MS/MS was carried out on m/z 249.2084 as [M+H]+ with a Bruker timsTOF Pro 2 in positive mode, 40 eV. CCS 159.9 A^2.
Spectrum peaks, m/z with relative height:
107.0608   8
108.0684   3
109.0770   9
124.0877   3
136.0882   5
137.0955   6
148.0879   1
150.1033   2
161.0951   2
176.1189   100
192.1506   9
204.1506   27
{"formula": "C14H24N4", "smiles": "Cc1cc(N2CCCC2CCN(C)C)nc(C)n1"}
